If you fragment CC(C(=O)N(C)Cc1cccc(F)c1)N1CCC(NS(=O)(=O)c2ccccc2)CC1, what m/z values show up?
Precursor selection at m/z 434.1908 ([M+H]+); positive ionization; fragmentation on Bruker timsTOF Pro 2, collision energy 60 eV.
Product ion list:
{"Mz": [68.050,77.039,81.070,82.065,84.081,109.045,110.097,111.094,125.108,141.001,210.059,267.117],
 "i": [13,51,30,35,12,21,100,46,77,41,24,63]}
CCS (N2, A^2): 207.2
